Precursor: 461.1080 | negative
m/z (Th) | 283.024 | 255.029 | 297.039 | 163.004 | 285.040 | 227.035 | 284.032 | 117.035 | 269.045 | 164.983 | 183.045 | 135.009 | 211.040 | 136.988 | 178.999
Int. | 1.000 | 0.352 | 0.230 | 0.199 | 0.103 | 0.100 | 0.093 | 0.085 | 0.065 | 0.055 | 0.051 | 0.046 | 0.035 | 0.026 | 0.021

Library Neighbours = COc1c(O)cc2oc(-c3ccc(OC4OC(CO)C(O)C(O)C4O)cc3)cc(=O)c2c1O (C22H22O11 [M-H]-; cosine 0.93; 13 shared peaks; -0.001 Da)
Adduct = [M-H]-
Neutral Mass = 462.1162
Candidate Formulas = C13H19ClF4N8O4 (-0.2 ppm), C20H28Cl2N2O4S (+1.3 ppm), C22H22O11 (-2.0 ppm), C16H21ClF2N8O2S (-2.6 ppm); 187 CHNOPSFCl formulas within 5 ppm
Formula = C22H22O11
Fragments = 297.039 C16H9O6-, 285.040 C15H9O6-, 284.032 C15H8O6-, 283.024 C15H7O6-, 255.029 C14H7O5-
Class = Phenylpropanoids and polyketides > Flavonoids > Flavonoid glycosides
Name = Homoplantaginin
Smiles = c1(OC2OC(CO)C(O)C(O)C2O)cc2oc(-c3ccc(O)cc3)cc(=O)c2c(O)c1OC
Reported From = Salvia rosmarinus, Scutellaria albida, Salvia officinalis, Eriocaulon buergerianum, among others
Instrument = Orbitrap ID-X
Collision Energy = NCE 60
